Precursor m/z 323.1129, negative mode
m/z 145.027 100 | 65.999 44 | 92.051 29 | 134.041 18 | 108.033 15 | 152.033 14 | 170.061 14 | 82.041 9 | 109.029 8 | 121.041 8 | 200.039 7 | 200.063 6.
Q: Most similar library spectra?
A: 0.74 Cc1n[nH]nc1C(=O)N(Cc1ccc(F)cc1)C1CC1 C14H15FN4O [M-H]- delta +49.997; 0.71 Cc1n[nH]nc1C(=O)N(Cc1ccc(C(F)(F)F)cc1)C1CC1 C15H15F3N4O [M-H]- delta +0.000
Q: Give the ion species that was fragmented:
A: [M-H]-
Q: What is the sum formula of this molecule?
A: C15H15F3N4O
Q: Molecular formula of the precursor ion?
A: C15H14F3N4O-
Q: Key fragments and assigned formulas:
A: 170.061 C11H8NO-, 145.027 C7H4F3-, 82.041 C3H4N3-
Q: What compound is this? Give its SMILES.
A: Cc1n[nH]nc1C(=O)N(Cc1ccccc1C(F)(F)F)C1CC1
Q: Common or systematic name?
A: N-cyclopropyl-5-methyl-N-{[2-(trifluoromethyl)phenyl]methyl}-2H-1,2,3-triazole-4-carboxamide
Q: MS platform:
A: Bruker timsTOF Pro 2
Q: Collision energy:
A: 60 eV
Q: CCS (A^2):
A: 173.0
